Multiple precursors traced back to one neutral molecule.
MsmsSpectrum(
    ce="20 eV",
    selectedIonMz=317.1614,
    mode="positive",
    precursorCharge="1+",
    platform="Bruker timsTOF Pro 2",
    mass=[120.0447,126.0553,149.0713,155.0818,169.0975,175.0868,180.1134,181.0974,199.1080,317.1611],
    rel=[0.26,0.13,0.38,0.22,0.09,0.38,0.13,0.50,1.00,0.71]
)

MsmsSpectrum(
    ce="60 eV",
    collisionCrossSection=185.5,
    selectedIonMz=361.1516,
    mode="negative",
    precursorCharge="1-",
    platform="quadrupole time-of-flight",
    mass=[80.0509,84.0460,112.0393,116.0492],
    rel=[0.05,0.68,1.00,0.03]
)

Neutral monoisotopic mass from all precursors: 316.1541 from 317.1614 as [M+H]+; 316.1534 from 361.1516 as [M+HCOO]-.
1. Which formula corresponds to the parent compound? C16H20N4O3
2. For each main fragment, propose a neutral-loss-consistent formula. from the [M+H]+ precursor, 181.0974 C9H13N2O2+, 175.0868 C10H11N2O+, 155.0818 C7H11N2O2+, 149.0713 C8H9N2O+, 120.0447 C7H6NO+
3. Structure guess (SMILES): CNC(=O)C1CC(=O)N(C2CN(C(=O)c3cncc(C)c3)C2)C1
4. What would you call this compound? N-methyl-1-[1-(5-methylpyridine-3-carbonyl)azetidin-3-yl]-5-oxopyrrolidine-3-carboxamide
